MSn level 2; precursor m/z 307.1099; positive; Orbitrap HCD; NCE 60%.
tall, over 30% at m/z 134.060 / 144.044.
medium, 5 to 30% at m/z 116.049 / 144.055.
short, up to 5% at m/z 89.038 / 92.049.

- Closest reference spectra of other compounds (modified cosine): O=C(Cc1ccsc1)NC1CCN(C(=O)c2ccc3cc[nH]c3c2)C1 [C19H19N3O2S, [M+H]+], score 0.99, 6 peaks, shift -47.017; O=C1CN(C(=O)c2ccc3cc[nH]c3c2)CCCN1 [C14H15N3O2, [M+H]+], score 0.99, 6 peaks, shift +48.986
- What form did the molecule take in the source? [M+H]+
- Which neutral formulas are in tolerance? C10H19ClN6OS (-1.1 ppm), C11H22F3O2PS (-1.3 ppm), C15H18N2O3S (-3.9 ppm), C13H17F3N2OS (+4.1 ppm), C7H20ClFN6O2S (-4.8 ppm); 27 CHNOPSFCl formulas within 5 ppm
- What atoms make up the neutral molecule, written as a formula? C15H18N2O3S
- Product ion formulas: 144.044 C9H6NO+, 116.049 C8H6N+
- Calc. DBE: 8
- Enter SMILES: CS(=O)(=O)C1CCCN(C(=O)c2ccc3cc[nH]c3c2)C1
